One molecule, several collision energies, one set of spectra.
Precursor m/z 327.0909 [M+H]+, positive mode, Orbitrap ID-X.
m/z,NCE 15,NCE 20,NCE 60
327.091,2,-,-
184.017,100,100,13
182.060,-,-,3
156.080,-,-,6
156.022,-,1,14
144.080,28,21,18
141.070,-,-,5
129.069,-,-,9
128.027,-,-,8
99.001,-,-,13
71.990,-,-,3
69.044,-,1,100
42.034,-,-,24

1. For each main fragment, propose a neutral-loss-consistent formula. 184.017 C6H6N3O2S+, 156.022 C5H6N3OS+, 144.080 C10H10N+, 42.034 C2H4N+
2. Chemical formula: C16H14N4O2S
3. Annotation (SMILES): n1[nH]c(SCC(=O)Nc2ccc3ccccc3c2)nc(=O)c1C
